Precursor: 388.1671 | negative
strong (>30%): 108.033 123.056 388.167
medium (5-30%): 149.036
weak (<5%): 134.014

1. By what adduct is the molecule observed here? [M-H]-
2. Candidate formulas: C10H22F3N9O4 (-0.8 ppm), C23H23N3O3 (+1.1 ppm), C15H24F5N3O3 (+1.5 ppm), C16H34ClFNO2PS (+6.0 ppm), C16H28FN5OS2 (+6.3 ppm); 93 CHNOPSFCl formulas within 10 ppm
3. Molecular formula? C23H23N3O3
4. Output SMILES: Cn1cc(NC(=O)C(=O)NC(CCc2ccccc2)c2ccccc2)ccc1=O
5. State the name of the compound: N'-(1,3-diphenylpropyl)-N-(1-methyl-6-oxo-1,6-dihydropyridin-3-yl)ethanediamide
6. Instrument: Bruker timsTOF Pro 2
7. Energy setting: stepped 20/40/60 eV
8. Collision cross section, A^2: 226.4
